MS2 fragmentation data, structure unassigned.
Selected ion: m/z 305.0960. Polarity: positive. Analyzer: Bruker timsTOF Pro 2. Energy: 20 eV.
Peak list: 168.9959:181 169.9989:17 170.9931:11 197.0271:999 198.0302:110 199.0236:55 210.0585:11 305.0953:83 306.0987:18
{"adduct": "[M+H]+", "neutral_mass": "304.0882", "precursor_ion": "C15H17N2O3S+", "fragments": "197.0271 C9H9O3S+, 168.9959 C7H5O3S+", "formula": "C15H16N2O3S", "rdbe": "9", "groups": "amide, sulfone, benzene ring, pyridine", "smiles": "CCS(=O)(=O)c1ccccc1C(=O)N(C)c1ccccn1"}
